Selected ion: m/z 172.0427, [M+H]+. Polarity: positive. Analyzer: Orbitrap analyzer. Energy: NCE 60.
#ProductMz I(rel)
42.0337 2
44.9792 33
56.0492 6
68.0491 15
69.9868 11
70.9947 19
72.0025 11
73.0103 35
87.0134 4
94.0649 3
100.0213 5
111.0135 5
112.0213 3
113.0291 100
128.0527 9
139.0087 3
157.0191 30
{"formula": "C7H9NO2S", "smiles": "CCc1nc(C)c(C(=O)O)s1"}
